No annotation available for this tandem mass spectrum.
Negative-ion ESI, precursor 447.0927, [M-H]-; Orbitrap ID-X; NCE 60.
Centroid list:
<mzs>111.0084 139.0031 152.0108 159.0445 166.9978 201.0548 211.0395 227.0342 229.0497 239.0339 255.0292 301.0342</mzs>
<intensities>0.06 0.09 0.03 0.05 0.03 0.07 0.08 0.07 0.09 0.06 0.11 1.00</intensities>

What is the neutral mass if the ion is [M-H]-? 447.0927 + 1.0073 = 448.1000 Da.
With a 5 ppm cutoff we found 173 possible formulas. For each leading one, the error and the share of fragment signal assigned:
C21H19F2N2O5P 0.0 ppm, 100%
C22H19ClF2N2O4 -0.4 ppm, 98%
C19H21F4N2O2PS +0.5 ppm, 100%
C15H13FN10O6 -0.8 ppm, 100%
C21H20O11 -1.3 ppm, 100%
Coverage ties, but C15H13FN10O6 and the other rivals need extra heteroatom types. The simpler C21H20O11 is right (-1.3 ppm; RDBE 12).
The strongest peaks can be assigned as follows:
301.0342 C15H9O7-, loss of an anhydro-deoxyhexose (C6H10O4)
255.0292 C14H7O5-, loss of C7H12O6
239.0339 C14H7O4-, loss of C7H12O7
111.0084 C5H3O3-, loss of C16H16O8
Interpreted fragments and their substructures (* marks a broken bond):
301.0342 *Oc1cc(O)c2c(=O)c(O)c(-c3ccc(O)cc3)oc2c1O
Biosynthetic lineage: Shikimates and Phenylpropanoids / Flavonoids / Flavonols
Taxa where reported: Rhodiola rosea, Rhodiola crenulata, Rhodiola sachalinensis
Identified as Rhodionin (C21H20O11); SMILES: CC1OC(Oc2cc(O)c3c(=O)c(O)c(-c4ccc(O)cc4)oc3c2O)C(O)C(O)C1O
